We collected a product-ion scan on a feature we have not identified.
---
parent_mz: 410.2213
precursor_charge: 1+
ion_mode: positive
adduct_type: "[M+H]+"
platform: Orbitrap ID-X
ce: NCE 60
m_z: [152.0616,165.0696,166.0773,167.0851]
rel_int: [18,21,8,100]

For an [M+H]+ ion, the uncharged species has mass 410.2213 - 1.0073 = 409.2140 Da.
Mass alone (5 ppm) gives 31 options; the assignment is C27H27N3O, error -3.4 ppm, RDBE 16.
Fragment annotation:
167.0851 C13H11+, loss of C14H17N3O
166.0773 C13H10+, loss of C14H18N3O
165.0696 C13H9+, loss of C14H19N3O
Fragment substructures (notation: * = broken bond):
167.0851 *C(c1ccccc1)c1ccccc1
166.0773 *C(c1ccccc1)c1ccccc1
165.0696 *C(c1ccccc1)c1ccccc1
Compound: O=C(Cc1c[nH]c2ccccc12)N1CCN(C(c2ccccc2)c2ccccc2)CC1; Formula: C27H27N3O
